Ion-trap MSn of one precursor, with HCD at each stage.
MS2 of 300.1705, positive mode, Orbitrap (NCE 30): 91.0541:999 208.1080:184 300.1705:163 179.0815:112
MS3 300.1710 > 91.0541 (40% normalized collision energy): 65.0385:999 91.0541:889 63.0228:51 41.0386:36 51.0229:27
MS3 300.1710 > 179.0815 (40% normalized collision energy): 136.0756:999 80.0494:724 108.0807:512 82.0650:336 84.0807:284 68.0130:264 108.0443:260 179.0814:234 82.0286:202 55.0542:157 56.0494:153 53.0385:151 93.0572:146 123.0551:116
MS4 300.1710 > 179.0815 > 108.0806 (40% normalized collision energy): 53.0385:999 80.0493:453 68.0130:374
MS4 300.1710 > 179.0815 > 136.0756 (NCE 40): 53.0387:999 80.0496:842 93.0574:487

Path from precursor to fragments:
C17H22N3O2+ -(C10H15N3O2)-> C7H7+
C17H22N3O2+ -(C8H11N)-> C9H11N2O2+ -(CHNO)-> C8H10NO+
{"adduct": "[M+H]+", "formula": "C17H21N3O2", "smiles": "Cn1c(=O)cc(N2CCCCC2)n(Cc2ccccc2)c1=O"}
